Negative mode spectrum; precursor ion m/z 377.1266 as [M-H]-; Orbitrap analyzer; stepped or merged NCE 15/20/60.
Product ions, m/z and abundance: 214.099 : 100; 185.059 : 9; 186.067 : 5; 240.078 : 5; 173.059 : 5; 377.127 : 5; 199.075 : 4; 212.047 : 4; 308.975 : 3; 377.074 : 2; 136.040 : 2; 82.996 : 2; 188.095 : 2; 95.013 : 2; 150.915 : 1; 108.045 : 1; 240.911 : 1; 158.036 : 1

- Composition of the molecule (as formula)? C20H18N4O4
- Best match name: 3-(2H-1,3-BENZODIOXOL-5-YL)-1-{11-OXO-6H,7H,8H,9H,11H-PYRIDO[2,1-B]QUINAZOLIN-2-YL}UREA
- Any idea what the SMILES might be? c12ccc(NC(=O)Nc3ccc4c(c3)OCO4)cc1c(=O)n1c(n2)CCCC1
